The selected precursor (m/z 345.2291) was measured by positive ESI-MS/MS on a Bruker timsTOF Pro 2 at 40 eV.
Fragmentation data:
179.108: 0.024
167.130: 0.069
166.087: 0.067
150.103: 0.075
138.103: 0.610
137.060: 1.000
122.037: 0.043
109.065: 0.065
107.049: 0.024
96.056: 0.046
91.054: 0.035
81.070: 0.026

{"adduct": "[M+H]+", "formula": "C19H28N4O2", "smiles": "COc1cccc(CNCc2nnc3n2CCCCC3)c1OC(C)C"}
